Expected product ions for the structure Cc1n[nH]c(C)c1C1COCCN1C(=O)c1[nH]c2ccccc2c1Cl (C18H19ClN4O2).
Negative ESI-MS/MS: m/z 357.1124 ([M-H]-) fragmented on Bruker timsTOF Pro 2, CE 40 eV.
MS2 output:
96.0457 12 C5H6NO-
107.0612 6 C6H7N2-
109.0771 6 C6H9N2-
122.0485 3
136.0651 4
137.0722 40 C7H9N2O-
150.0119 100 C8H5ClN-
175.0066 9 C9H4ClN2-
189.0227 16 C10H6ClN2-
219.0334 46 C11H8ClN2O-
CCS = 182.8
